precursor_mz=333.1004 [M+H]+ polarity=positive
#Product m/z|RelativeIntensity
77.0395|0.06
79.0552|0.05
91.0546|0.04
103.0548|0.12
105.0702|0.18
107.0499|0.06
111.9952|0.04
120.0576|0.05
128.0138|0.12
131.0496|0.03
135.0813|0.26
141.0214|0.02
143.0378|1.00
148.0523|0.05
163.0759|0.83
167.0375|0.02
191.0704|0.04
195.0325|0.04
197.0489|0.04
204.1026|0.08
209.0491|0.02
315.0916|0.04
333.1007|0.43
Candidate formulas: C9H19Cl2FN6O2 (+0.2 ppm), C17H17ClN2O3 (+1.1 ppm), C12H20ClF3N2OS (-1.7 ppm), C13H21ClF3O2P (+3.4 ppm), C12H18Cl2N6O (+3.6 ppm); 81 CHNOPSFCl formulas within 10 ppm
Formula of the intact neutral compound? C17H17ClN2O3
Formula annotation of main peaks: 163.0759 C10H11O2+, 143.0378 C6H8ClN2+, 135.0813 C9H11O+
Diagnostic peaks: 91.0546 = benzyl/tropylium; 77.0395 = phenyl
Total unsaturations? 10
Substructures: amide; methoxy; benzene ring; pyridine; aryl chloride
Elucidated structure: COc1ccc2c(c1)CC(C(=O)N(C)c1ccc(Cl)cn1)CO2
MS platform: Bruker timsTOF Pro 2
Which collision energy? stepped 20/40/60 eV
CCS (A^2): 246.1
